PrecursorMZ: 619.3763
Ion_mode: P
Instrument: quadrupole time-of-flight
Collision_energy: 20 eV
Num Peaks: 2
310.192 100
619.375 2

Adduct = [2M+H]+
Neutral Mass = 309.1841
Formula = C19H23N3O
Precursor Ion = C38H47N6O2+
Fragments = 310.192 C19H24N3O+
